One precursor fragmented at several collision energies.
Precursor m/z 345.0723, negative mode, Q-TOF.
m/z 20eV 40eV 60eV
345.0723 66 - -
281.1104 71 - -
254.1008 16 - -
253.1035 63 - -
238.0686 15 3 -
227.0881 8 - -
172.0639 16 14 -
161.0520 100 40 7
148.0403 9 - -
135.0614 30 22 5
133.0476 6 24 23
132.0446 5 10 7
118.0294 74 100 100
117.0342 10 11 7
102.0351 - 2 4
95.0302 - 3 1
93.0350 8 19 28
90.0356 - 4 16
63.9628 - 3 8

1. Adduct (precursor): [M-H]-
2. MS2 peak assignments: 135.0614 C9H8F-, 118.0294 C7H4NO-, 117.0342 C8H5O-
3. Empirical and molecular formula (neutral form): C17H15FN2O3S
4. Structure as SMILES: O=S(=O)(Cc1noc2ccccc12)NC1CC1c1ccc(F)cc1
